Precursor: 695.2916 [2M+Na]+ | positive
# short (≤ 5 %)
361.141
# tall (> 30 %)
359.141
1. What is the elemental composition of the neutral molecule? C17H24N2O3S
2. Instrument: Bruker timsTOF Pro 2
3. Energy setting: 40 eV
4. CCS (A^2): 253.8
